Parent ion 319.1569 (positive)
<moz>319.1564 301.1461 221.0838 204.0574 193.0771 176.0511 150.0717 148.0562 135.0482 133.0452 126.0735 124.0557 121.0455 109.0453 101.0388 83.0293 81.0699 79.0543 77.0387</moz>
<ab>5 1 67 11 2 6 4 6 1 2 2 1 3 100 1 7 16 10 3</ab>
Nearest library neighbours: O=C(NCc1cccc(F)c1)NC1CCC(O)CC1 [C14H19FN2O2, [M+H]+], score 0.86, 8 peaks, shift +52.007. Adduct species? [M+H]+. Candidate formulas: C16H19FN4O2 (+1.3 ppm), C15H26O5S (-1.5 ppm), C19H26S2 (+6.4 ppm), C9H24F2N6S2 (+7.6 ppm); 38 CHNOPSFCl formulas within 10 ppm. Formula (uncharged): C16H19FN4O2. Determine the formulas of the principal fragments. 221.0838 C10H10FN4O+, 204.0574 C10H7FN3O+, 109.0453 C7H6F+, 81.0699 C6H9+, 79.0543 C6H7+. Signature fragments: 109.0453 = fluorobenzyl, 77.0387 = phenyl. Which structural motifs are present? amide; alcohol; benzene ring; aryl fluoride. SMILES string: O=C(NC1(CCO)CCC1)c1cn(Cc2cccc(F)c2)nn1. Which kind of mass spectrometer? Bruker timsTOF Pro 2. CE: stepped 20/40/60 eV. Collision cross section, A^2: 179.6.
